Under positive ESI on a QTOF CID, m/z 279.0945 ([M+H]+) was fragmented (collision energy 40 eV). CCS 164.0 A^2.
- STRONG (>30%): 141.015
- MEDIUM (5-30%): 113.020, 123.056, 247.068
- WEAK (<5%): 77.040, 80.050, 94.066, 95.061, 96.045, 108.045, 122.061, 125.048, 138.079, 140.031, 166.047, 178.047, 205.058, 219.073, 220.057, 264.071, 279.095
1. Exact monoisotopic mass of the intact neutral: 278.0867
2. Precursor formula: C14H13F2N2O2+
3. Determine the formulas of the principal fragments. 141.015 C7H3F2O+; 123.056 C6H7N2O+; 113.020 C6H3F2+
4. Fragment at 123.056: C6H7N2O+
5. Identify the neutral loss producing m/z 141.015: C7H10N2O
6. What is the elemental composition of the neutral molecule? C14H12F2N2O2
7. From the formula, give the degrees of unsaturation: 9
8. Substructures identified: amide; methoxy; benzene ring; pyridine; aryl fluoride
9. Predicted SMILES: COc1ccc(NC(=O)c2cc(F)cc(F)c2)c(C)n1
10. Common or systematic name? 3,5-difluoro-N-(6-methoxy-2-methylpyridin-3-yl)benzamide
